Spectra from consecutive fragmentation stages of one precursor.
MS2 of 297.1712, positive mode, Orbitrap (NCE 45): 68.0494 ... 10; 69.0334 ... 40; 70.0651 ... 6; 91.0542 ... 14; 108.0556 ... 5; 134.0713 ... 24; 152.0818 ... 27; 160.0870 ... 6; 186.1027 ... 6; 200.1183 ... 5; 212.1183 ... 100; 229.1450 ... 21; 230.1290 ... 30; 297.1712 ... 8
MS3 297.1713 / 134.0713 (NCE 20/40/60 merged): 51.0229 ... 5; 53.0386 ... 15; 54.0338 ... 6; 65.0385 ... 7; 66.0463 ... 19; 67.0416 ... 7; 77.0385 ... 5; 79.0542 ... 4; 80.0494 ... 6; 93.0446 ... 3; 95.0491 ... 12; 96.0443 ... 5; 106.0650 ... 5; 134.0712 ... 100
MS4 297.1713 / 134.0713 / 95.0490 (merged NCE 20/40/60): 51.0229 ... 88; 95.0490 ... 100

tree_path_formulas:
C17H21N4O+, minus C10H13NO gives C7H8N3+
Which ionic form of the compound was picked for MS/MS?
[M+H]+
What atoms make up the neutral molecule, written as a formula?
C17H20N4O
2D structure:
O=C(NC1CCc2nnc(Cc3ccccc3)n2C1)C1CC1
